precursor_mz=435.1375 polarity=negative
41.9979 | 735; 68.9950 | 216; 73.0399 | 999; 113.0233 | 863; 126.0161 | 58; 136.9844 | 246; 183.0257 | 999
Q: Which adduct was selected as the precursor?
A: [M-H]-
Q: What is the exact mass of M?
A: 436.1457
Q: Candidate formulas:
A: C26H25ClO4 (+1.5 ppm), C18H35Cl2FO2S2 (+1.9 ppm), C18H23F3N2O7 (-2.2 ppm), C17H29F4O4PS (-2.9 ppm); 123 CHNOPSFCl formulas within 5 ppm
Q: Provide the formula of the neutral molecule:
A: C18H23F3N2O7
Q: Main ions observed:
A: 41.9979 CNO-
Q: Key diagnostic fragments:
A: 41.9979 = cyanate
Q: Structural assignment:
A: CCOC(=O)C1C(c2cc(OC)c(OC)c(OC)c2)NC(=O)N(C)C1(O)C(F)(F)F
Q: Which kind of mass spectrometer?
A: Orbitrap ID-X
Q: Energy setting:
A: NCE 30
